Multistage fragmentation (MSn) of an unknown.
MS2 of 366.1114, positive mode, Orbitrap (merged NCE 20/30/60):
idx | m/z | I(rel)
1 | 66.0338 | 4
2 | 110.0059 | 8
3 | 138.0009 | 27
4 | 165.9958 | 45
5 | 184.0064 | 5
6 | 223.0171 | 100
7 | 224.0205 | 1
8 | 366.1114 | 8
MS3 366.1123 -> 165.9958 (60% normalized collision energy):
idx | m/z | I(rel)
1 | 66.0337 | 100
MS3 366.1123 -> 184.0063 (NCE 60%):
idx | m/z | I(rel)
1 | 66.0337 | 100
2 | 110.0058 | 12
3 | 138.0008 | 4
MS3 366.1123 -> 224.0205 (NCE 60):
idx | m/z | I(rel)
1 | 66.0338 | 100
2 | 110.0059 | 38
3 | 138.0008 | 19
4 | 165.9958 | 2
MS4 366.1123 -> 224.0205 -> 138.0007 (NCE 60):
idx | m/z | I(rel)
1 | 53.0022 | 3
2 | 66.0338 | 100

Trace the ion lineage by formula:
C16H20N3O5S+ -(C9H16N2O3)-> C7H4NO2S+
Precursor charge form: [M+H]+. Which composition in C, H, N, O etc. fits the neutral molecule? C16H19N3O5S. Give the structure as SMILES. n1(C)c(=O)c2cc(C(=O)N3CCC(C(=O)OC)CC3)sc2n(C)c1=O.
